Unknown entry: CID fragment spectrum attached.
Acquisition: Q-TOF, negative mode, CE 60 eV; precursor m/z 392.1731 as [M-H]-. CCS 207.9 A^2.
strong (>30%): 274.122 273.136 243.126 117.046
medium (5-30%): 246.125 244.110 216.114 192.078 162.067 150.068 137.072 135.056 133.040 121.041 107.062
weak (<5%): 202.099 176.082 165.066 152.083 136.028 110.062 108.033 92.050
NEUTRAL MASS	393.1801
PRECURSOR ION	C21H22N5O3-
FRAGMENTS	244.110 C13H14N3O2-, 192.078 C9H10N3O2-, 162.067 C8H8N3O-, 117.046 C7H5N2-, 107.062 C6H7N2-
FORMULA	C21H23N5O3
RDBE	13
GROUPS	amide, benzene ring, piperidine, pyrazole
SMILES	O=C(c1c[nH]nc1C1CCOC1)N1CCC(c2nc(-c3ccccc3)no2)CC1
